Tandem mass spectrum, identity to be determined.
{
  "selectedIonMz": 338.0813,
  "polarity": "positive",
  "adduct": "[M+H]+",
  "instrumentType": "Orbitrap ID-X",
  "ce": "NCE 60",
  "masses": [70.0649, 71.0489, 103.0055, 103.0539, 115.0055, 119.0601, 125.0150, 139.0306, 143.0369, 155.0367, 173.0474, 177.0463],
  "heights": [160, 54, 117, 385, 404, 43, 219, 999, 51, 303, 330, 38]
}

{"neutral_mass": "337.0749", "precursor_ion": "C16H18Cl2N3O+", "fragments": "155.0367 C7H8ClN2+; 139.0306 C8H8Cl+; 125.0150 C7H6Cl+; 115.0055 C4H4ClN2+; 103.0539 C8H7+", "diagnostic_ions": "125.0150 = chlorobenzyl", "formula": "C16H17Cl2N3O", "rdbe": "9", "groups": "amide, benzene ring, pyrazole, aryl chloride", "name": "1-{3-[(4-chloro-1H-pyrazol-1-yl)methyl]azetidin-1-yl}-3-(3-chlorophenyl)propan-1-one", "smiles": "O=C(CCc1cccc(Cl)c1)N1CC(Cn2cc(Cl)cn2)C1"}
